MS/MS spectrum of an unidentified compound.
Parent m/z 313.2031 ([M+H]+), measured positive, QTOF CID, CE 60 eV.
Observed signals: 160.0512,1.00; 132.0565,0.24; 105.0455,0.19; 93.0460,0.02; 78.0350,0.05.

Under [M+H]+, neutral M equals 313.2031 - 1.0073 = 312.1958 Da.
10 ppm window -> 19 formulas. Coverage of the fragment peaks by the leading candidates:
C15H25FN4O2 -1.1 ppm, 100%
C18H24N4O +2.6 ppm, 100%
C16H29N2O2P -2.7 ppm, 100%
C17H29ClN2O -3.3 ppm, 87%
Coverage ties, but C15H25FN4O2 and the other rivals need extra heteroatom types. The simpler C18H24N4O is right (+2.6 ppm; RDBE 9).
Assigned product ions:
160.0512 C8H6N3O+, loss of C10H19N
132.0565 C7H6N3+, loss of C11H19NO
Compound: n1c(C)ccn2ncc(C(=O)N3CC4(C)CC3CC(C)(C)C4)c12; Formula: C18H24N4O
